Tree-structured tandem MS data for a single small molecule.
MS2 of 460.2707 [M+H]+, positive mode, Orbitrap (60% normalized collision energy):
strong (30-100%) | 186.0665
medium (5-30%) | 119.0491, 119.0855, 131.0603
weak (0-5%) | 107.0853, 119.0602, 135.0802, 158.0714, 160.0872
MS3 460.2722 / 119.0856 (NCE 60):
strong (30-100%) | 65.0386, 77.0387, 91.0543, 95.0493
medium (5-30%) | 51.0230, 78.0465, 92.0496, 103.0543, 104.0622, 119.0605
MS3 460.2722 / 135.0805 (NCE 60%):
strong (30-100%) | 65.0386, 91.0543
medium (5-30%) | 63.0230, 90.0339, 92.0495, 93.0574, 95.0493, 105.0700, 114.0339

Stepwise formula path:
C27H34N5O2+, minus C18H23N5O gives C9H11O+
FORMULA	C27H33N5O2
CLASS	Azoles / Pyrazoles
SMILES	Nc1c(C(=O)NCc2ccc(C(=O)NCCCC3CCCCC3)cc2)cnn1-c1ccccc1
